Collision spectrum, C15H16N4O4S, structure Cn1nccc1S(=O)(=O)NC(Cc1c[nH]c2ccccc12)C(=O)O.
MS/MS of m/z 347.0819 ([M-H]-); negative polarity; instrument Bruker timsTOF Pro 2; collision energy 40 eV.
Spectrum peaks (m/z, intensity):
mass, RA, Annotation
77.9646, 8, NO2S-
81.0450, 73, C4H5N2-
142.0658, 14, 
145.0077, 65, C4H5N2O2S-
160.0186, 100, C4H6N3O2S-
